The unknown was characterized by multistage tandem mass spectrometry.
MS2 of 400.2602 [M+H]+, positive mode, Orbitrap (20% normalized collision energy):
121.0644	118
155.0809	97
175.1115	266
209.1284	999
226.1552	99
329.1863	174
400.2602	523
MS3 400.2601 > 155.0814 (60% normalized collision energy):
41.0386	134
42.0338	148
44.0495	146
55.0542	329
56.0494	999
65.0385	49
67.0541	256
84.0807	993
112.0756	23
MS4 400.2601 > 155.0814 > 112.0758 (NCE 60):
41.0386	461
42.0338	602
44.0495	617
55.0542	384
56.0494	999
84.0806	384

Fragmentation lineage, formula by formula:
C23H34N3O3+ -(C16H23NO)-> C7H11N2O2+ -(CHNO)-> C6H10NO+
{"formula": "C23H33N3O3", "smiles": "C1CCCN1C(=O)N1CCCC(C(=O)NC(Cc2cccc(OC)c2)C2CC2)C1"}
